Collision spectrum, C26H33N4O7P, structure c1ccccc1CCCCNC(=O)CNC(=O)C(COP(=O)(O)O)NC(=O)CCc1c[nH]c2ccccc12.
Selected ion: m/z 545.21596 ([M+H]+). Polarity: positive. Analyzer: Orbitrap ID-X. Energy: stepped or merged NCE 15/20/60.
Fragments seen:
{"productMz": [91.05405, 130.06510, 133.10121, 141.06592, 150.12771, 207.14921, 318.18153, 447.23969], "intensity": [19.6, 100.0, 10.1, 34.8, 15.6, 11.9, 17.5, 16.7], "label": ["C7H7+", "C9H8N+", "C10H13+", "C6H9N2O2+", "C10H16N+", "C12H19N2O+", "C17H24N3O3+", "C26H31N4O3+"]}
